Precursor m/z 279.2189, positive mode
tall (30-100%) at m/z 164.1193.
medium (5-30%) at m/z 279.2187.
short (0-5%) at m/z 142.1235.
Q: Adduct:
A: [M+H]+
Q: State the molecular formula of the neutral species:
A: C15H26N4O
Q: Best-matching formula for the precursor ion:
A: C15H27N4O+
Q: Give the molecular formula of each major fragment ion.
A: 164.1193 C9H14N3+
Q: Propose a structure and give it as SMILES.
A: n1c(C)cc(C)nc1N(C)CCN1CCOC(C)(C)C1
Q: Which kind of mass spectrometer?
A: Bruker timsTOF Pro 2
Q: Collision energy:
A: 20 eV
Q: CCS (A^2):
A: 163.9
